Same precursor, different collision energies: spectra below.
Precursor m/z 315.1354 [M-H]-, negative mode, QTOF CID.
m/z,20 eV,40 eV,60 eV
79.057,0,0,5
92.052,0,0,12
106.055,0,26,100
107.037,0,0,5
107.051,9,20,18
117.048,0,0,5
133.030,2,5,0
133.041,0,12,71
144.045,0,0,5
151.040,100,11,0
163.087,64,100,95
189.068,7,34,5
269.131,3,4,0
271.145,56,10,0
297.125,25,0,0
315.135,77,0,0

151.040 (C8H7O3-) is most intense at low collision energy but is overtaken by 106.055 (C6H6N2-) at high collision energy.
FORMULA: C17H20N2O4
SMILES: CCC(=O)Nc1ccc(NC(=O)C2CC=CCC2C(=O)O)cc1
